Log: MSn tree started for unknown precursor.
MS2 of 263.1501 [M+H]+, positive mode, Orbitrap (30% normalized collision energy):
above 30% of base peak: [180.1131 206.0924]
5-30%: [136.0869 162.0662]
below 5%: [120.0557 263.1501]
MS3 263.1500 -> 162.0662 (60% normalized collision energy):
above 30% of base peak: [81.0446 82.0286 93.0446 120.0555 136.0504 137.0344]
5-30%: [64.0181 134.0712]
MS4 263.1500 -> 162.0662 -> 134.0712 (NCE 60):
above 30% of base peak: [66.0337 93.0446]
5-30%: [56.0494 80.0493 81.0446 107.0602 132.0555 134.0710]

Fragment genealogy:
C13H19N4O2+ -(C5H11NO)-> C8H8N3O+ -(CO)-> C7H8N3+
{"formula": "C13H18N4O2", "smiles": "O=C(Nc1cccnc1N1CCOCC1)NC1CC1", "name": "3-cyclopropyl-1-[2-(morpholin-4-yl)pyridin-3-yl]urea"}
